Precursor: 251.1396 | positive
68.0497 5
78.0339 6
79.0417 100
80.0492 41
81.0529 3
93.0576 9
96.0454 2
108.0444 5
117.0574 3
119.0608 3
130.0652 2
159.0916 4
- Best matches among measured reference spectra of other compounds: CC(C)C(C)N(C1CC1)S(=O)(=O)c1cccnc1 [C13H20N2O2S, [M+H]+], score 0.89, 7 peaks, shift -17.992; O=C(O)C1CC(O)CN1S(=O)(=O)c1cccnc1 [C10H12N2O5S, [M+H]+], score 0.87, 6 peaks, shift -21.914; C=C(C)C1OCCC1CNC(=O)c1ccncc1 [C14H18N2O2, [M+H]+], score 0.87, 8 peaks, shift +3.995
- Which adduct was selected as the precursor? [M+H]+
- Monoisotopic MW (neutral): 250.1317
- Which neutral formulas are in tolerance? C13H18N2O3 (+2.3 ppm), C11H20F2N2S (+3.2 ppm), C11H15FN6 (-7.6 ppm), C13H21ClF2 (+9.4 ppm); 10 CHNOPSFCl formulas within 10 ppm
- Formula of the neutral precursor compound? C13H18N2O3
- What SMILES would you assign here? COCC1CC(OC)CN1C(=O)c1ccncc1
- Annotated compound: 4-[(2S,4S)-4-methoxy-2-(methoxymethyl)pyrrolidine-1-carbonyl]pyridine
- Which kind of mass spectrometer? Bruker timsTOF Pro 2
- Energy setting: 60 eV
- CCS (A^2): 159.0
